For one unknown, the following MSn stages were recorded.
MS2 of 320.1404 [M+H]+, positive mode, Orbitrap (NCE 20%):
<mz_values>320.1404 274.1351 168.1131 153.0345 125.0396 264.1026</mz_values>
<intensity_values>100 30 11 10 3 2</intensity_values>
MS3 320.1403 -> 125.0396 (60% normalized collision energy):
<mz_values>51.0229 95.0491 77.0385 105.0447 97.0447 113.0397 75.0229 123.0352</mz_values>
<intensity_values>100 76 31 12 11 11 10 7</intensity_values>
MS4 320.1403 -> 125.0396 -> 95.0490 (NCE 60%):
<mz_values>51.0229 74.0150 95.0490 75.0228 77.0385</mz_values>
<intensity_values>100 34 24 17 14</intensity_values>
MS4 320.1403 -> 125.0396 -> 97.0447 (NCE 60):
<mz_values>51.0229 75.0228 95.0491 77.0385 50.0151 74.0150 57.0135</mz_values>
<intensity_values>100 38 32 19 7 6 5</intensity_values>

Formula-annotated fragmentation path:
C16H19FN3O3+ -(C9H13N3O2)-> C7H6FO+ -(CO)-> C6H6F+
Formula	C16H18FN3O3
Smiles	Cc1noc(C2CCN(C(C(=O)O)c3ccccc3F)CC2)n1
